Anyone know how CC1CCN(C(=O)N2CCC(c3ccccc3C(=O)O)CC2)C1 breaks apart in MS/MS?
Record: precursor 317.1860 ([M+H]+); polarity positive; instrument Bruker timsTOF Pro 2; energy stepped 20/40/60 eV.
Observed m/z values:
mass: [112.0762,115.0550,117.0704,127.0547,128.0627,143.0862,145.1017,171.0812,188.1078,214.0873,232.0975,317.1866]
ab: [85.8,6.8,13.2,6.7,30.8,29.1,9.1,23.4,39.8,7.5,53.2,100.0]
ion: ["C6H10NO+","C9H7+","C9H9+","C10H7+","C10H8+","C11H11+","C11H13+","C12H11O+","C12H14NO+","C13H12NO2+","C13H14NO3+","C18H25N2O3+"]
Ion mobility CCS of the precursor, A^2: 175.6
